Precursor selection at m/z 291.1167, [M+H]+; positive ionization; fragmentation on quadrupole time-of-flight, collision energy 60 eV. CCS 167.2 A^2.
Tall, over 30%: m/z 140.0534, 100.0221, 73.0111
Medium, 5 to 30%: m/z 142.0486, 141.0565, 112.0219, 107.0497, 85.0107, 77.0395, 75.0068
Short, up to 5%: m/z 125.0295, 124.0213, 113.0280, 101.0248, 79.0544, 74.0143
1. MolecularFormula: C15H18N2O2S
2. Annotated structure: Cc1cnc(C(C)(C)NC(=O)Cc2cccc(O)c2)s1
